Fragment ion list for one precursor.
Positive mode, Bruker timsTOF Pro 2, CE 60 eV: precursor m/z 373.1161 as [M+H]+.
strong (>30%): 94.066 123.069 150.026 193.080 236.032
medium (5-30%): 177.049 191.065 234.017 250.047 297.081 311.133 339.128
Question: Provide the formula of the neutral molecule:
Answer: C18H20N4OS2
Question: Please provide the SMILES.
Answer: n1c(SCc2ccn(C)c(=O)c2)nc2sc3c(c2c1N)CCC(C)C3
